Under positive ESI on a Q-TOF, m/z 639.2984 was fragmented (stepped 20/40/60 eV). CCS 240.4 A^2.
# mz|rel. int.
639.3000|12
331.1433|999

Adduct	[2M+Na]+
Formula	C16H21FN2O3
Fragments	331.1433 C16H21FN2NaO3+
Rdbe	7
